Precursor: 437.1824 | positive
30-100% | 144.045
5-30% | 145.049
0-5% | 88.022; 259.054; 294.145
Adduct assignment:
[M+H]+
Chemical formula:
C21H26F2N4O2S
The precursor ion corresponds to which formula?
C21H27F2N4O2S+
Top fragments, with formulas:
294.145 C12H22F2N3OS+
Groups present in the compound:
amide, tertiary amine, thioether, benzene ring, indole, piperidine
What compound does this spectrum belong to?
N-(2,2-difluoroethyl)-1-[3-(1H-indole-3-carbonyl)-1,3-thiazolidine-4-carbonyl]-N-methylpiperidin-4-amine
In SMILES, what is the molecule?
c1ccc2[nH]cc(C(=O)N3CSCC3C(=O)N3CCC(N(C)CC(F)F)CC3)c2c1
Instrument:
Bruker timsTOF Pro 2
CE:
40 eV
Collision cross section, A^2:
194.7
